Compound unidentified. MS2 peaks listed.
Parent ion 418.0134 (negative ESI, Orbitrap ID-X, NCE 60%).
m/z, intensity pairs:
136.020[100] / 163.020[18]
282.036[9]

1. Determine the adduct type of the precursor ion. [M+Cl]-
2. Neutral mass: 383.0439
3. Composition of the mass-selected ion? C17H12ClF3NO4S-
4. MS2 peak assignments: 163.020 C9H4FO2-; 136.020 C7H3FNO-
5. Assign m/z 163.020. C9H4FO2-
6. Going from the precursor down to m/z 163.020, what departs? C8H8ClF2NO2S
7. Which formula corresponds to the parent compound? C17H12F3NO4S
8. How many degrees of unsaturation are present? 11
9. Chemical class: Organic oxygen compounds > Organooxygen compounds > Ethers
10. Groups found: sulfone, alcohol, nitrile, benzene ring, aryl fluoride
11. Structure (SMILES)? OC1c2c(S(C)(=O)=O)ccc(Oc3cc(F)cc(C#N)c3)c2CC1(F)F
